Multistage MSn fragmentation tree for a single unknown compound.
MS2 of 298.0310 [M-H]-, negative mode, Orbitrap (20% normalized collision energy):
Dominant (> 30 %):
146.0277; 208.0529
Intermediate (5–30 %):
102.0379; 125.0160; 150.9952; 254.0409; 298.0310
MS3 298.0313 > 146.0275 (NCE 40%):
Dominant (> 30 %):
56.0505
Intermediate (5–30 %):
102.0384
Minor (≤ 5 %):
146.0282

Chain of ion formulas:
C13H13ClNO3S- -(C8H5ClO)-> C5H8NO2S-
Assigned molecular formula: C13H14ClNO3S
Enter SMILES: OC(=O)C1(NC(=O)Cc2ccc(Cl)cc2)CCSC1
